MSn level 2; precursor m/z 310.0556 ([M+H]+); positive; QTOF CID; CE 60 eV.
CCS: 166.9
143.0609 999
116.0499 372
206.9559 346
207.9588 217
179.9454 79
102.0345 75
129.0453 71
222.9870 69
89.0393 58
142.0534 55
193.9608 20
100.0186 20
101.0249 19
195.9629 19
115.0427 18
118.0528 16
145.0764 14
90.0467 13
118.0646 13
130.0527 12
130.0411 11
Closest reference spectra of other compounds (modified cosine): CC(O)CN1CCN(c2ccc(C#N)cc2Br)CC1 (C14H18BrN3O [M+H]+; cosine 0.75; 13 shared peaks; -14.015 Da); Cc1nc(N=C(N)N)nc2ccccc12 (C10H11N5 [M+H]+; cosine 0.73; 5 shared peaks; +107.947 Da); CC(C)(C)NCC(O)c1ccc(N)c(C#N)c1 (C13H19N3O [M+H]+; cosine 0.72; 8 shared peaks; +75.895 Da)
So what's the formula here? C13H16BrN3O
Candidate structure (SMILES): CC(C)NC(=O)CN(C)c1ccc(C#N)cc1Br
